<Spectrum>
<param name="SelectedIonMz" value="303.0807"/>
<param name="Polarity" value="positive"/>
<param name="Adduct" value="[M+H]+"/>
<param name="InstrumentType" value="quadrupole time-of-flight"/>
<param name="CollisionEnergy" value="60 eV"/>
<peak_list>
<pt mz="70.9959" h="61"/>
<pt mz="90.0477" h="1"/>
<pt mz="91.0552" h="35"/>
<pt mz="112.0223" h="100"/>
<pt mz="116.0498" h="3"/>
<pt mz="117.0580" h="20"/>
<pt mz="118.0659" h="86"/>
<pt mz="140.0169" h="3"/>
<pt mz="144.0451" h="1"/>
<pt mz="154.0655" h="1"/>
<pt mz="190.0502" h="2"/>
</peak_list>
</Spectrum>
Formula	C15H14N2O3S
Fragments	118.0659 C8H8N+; 112.0223 C5H6NS+; 91.0552 C7H7+
Diagnostic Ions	91.0552 = benzyl/tropylium
Groups	carboxylic acid; amide; benzene ring; thiazole
Smiles	Cc1nc(CC(=O)N2CC(C(=O)O)c3ccccc32)cs1
